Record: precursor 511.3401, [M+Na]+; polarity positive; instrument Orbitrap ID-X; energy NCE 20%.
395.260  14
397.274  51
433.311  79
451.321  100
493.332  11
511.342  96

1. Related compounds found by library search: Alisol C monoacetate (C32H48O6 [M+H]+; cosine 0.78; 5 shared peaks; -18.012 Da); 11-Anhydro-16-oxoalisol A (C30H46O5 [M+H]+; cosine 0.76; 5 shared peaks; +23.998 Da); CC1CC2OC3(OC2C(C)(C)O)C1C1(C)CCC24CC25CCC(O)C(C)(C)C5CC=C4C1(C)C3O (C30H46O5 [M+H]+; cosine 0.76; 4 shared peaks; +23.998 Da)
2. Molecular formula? C30H48O5
3. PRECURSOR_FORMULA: C30H48NaO5+
4. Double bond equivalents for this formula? 7
5. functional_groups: ketone, alcohol, steroid-type tetracycle
6. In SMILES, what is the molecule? CC1CC(C(O)C(C)(C)O)OC2CC3(C)C(=C12)CC(O)C1C2(C)CCC(=O)C(C)(C)C2CCC13C
7. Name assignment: alisol F
